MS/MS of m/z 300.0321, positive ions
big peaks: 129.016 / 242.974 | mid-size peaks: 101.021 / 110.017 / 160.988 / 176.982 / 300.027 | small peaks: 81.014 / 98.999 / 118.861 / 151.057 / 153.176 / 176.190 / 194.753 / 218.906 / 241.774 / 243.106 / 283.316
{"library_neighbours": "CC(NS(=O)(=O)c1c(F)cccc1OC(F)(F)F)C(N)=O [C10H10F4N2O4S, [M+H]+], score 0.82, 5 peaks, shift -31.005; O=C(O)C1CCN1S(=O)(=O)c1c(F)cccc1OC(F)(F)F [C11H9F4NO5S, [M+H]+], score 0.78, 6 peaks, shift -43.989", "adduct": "[M+H-H2O]+", "formula": "C10H11F4NO4S", "precursor_ion": "C10H10F4NO3S+", "fragments": "242.974 C7H3F4O3S+; 110.017 C6H3FO+; 81.014 C5H2F+", "groups": "alcohol; sulfonamide; benzene ring; trifluoromethyl; aryl fluoride", "smiles": "CC(O)CNS(=O)(=O)c1c(F)cccc1OC(F)(F)F", "instrument": "Bruker timsTOF Pro 2", "collision_energy": "20/40/60 eV combined", "ccs": "155.9"}
